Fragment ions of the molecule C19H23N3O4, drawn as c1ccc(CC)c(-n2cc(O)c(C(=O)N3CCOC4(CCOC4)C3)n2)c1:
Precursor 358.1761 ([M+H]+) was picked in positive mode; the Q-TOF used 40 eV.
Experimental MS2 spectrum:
215.083 100
83.049 13
132.081 6
144.103 5
126.092 3
